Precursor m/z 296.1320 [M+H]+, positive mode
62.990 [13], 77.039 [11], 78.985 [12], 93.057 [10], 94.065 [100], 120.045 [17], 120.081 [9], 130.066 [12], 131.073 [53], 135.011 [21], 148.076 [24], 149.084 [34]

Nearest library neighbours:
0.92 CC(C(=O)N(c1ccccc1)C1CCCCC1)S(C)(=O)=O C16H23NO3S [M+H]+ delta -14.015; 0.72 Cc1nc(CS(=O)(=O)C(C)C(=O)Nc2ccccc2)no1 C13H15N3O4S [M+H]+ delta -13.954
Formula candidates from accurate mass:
C15H21NO3S (+1.7 ppm), C13H18FN5S (-6.7 ppm), C11H21NO8 (-6.8 ppm), C14H24Cl2FN (-7.7 ppm); 21 CHNOPSFCl formulas within 10 ppm
Which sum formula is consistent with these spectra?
C15H21NO3S
Main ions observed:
149.084 C9H11NO+; 148.076 C9H10NO+; 135.011 C4H7O3S+; 131.073 C9H9N+; 130.066 C9H8N+; 120.045 C7H6NO+; 94.065 C6H8N+; 62.990 CH3OS+
Known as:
N-cyclopentyl-2-methanesulfonyl-N-phenylpropanamide
Give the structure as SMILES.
CC(C(=O)N(c1ccccc1)C1CCCC1)S(C)(=O)=O
MS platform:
Bruker timsTOF Pro 2
Which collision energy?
40 eV
Collision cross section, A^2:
163.6
